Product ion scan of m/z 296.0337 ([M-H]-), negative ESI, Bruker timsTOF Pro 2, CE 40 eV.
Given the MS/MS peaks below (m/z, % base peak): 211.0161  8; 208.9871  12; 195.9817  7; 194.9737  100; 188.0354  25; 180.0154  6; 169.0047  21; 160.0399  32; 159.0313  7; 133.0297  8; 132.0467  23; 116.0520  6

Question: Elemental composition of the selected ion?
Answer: C13H11ClNO5-
Question: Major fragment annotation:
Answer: 195.9817 C8H3ClNO3-; 194.9737 C8H2ClNO3-; 188.0354 C10H6NO3-; 160.0399 C9H6NO2-; 133.0297 C8H5O2-; 132.0467 C8H6NO-
Question: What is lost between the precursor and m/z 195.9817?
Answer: C5H8O2
Question: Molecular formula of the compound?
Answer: C13H12ClNO5
Question: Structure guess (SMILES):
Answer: O=C(NC1(C(=O)O)CC1)c1cc(Cl)c2c(c1)OCCO2
Question: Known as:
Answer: 1-(8-chloro-2,3-dihydro-1,4-benzodioxine-6-amido)cyclopropane-1-carboxylic acid
